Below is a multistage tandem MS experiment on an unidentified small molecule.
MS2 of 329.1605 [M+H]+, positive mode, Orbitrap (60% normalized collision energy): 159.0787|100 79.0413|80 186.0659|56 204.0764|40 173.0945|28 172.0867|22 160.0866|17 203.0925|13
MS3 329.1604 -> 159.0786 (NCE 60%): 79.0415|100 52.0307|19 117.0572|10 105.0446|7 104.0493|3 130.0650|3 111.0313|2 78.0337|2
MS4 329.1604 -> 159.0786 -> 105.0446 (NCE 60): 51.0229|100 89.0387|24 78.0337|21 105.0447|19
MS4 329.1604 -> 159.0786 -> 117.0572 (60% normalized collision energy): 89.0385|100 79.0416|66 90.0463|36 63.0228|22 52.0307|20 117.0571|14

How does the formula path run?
C17H21N4O3+ -(C8H12NO3)-> C9H9N3+ -(CH2N2)-> C8H7N+
Question: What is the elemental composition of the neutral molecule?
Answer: C17H20N4O3
Question: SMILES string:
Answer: Cn1nc(-c2ccncc2)cc1C(=O)N1CCCCC1CC(=O)O
